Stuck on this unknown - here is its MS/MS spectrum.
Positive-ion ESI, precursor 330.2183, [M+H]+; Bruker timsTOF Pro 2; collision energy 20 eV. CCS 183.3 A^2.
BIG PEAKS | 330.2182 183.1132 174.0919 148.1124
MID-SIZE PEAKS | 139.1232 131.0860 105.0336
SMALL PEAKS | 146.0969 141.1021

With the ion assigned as [M+H]+, the free molecule has mass 330.2183 - 1.0073 = 329.2110.
With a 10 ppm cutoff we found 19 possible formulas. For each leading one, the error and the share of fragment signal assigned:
C12H27N9S 0.0 ppm, 75%
C19H27N3O2 +2.1 ppm, 100%
C9H28FN9OS -3.4 ppm, 68%
Looks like C19H27N3O2 is the answer: fragments fit, +2.1 ppm, RDBE 8.
With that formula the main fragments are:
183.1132 C9H15N2O2+, loss of C10H13N
174.0919 C11H12NO+, loss of C8H16N2O
148.1124 C10H14N+, loss of C9H14N2O2
139.1232 C8H15N2+, loss of C11H13NO2
131.0860 C10H11+, loss of C9H17N3O2
Our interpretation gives N-[(1-acetylpiperidin-4-yl)methyl]-3-phenylpyrrolidine-1-carboxamide (C19H27N3O2): CC(=O)N1CCC(CNC(=O)N2CCC(c3ccccc3)C2)CC1
